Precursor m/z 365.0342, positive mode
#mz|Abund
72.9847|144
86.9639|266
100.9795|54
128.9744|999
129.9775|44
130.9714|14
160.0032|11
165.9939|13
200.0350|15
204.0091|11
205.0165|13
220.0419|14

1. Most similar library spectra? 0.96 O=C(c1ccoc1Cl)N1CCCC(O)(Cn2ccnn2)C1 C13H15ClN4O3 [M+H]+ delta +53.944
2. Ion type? [M+H]+
3. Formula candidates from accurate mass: C7H12ClF3N8S2 (+0.6 ppm), C12H11F2N2O7P (-0.7 ppm), C12H11F3N4O2S2 (-1.7 ppm), C14H12ClF3N2O2S (+2.5 ppm), C11H11Cl2FN6O3 (+4.3 ppm); 168 CHNOPSFCl formulas within 10 ppm
4. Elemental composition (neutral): C14H12ClF3N2O2S
5. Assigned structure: O=C(c1ccoc1Cl)N1CCCC(c2nc(C(F)(F)F)cs2)C1
6. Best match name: 1-(2-chlorofuran-3-carbonyl)-3-[4-(trifluoromethyl)-1,3-thiazol-2-yl]piperidine
7. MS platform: Bruker timsTOF Pro 2
8. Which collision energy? 60 eV
9. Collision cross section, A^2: 167.8
